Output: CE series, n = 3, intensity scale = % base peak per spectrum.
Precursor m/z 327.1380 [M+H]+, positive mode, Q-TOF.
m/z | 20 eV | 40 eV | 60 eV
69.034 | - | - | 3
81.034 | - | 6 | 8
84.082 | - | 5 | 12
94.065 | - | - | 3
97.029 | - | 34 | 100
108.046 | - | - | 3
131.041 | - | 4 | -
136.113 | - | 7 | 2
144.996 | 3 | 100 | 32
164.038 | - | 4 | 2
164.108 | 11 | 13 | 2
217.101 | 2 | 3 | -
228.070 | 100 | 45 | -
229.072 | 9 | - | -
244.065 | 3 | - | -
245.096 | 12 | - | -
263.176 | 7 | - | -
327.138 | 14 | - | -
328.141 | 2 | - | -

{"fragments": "245.096 C10H17N2O3S+, 228.070 C10H14NO3S+, 164.108 C10H14NO+, 144.996 C5H5O3S+, 84.082 C5H10N+", "formula": "C15H22N2O4S", "smiles": "C1CCN(C(=O)C2CCCCN2S(=O)(=O)c2ccc(C)o2)C1"}
